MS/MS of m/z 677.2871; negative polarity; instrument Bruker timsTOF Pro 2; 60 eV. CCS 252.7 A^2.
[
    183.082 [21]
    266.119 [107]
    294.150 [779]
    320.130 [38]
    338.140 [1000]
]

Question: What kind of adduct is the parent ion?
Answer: [2M-H]-
Question: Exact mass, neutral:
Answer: 339.1471
Question: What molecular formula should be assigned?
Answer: C20H21NO4
Question: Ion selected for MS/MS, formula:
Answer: C40H41N2O8-
Question: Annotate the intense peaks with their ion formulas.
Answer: 338.140 C20H20NO4-, 320.130 C20H18NO3-, 294.150 C19H20NO2-, 266.119 C17H16NO2-
Question: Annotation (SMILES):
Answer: COc1cccc(-c2ccc(CNC(=O)C3CC(C(=O)O)C3)cc2)c1
